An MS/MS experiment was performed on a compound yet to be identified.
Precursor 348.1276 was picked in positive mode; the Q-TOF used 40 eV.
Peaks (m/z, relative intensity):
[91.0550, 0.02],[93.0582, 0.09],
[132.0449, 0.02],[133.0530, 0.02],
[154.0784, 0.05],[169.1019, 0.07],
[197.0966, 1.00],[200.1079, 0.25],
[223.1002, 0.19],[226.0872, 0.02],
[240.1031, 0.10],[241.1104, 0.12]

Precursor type [M+H]+; M(neutral) = 348.1276 - 1.0073 = 347.1203 Da.
Mass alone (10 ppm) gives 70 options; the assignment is C18H21NO4S, error +3.4 ppm, RDBE 9.
Fragment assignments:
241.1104 C15H15NO2+, loss of C3H7O2S
240.1031 C15H14NO2+, loss of C3H8O2S
200.1079 C13H14NO+, loss of C5H8O3S
154.0784 C12H10+, loss of C6H12NO4S
93.0582 C6H7N+, loss of C12H15O4S
Substructure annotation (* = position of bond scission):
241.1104 *CC(=O)Nc1ccc(Oc2cccc(C)c2)cc1
240.1031 *CC(=O)Nc1ccc(Oc2cccc(C)c2)cc1
200.1079 *Nc1ccc(Oc2cccc(C)c2)cc1
93.0582 *Nc1ccc(*)cc1
Final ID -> Cc1cccc(Oc2ccc(NC(=O)CS(=O)(=O)C(C)C)cc2)c1 | C18H21NO4S
